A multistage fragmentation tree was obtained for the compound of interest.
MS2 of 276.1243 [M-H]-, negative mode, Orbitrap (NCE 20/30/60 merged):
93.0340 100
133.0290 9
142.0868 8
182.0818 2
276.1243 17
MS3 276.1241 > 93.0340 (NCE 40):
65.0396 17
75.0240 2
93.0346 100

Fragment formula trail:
C15H18NO4- -(C9H13NO3)-> C6H5O-
Formula	C15H19NO4
Name	3-methyl-1-(2-phenoxyacetyl)piperidine-2-carboxylic acid
Smiles	c1ccccc1OCC(=O)N1CCCC(C)C1C(=O)O
